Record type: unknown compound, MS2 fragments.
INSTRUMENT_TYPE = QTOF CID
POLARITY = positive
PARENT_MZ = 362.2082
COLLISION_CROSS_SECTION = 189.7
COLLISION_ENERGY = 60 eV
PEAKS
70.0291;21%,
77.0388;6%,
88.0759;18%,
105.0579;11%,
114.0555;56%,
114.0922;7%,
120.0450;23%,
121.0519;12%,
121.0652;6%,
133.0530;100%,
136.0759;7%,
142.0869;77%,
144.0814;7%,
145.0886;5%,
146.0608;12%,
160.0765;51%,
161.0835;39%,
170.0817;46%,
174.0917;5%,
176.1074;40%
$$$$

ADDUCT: [M+H]+
PRECURSOR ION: C19H28N3O4+
FRAGMENTS: 142.0869 C7H12NO2+, 133.0530 C8H7NO+, 114.0555 C5H8NO2+
FORMULA: C19H27N3O4
RDBE: 8
SMILES: COc1ccccc1N1CCC(NC(=O)CCC(=O)N2CCOCC2)C1
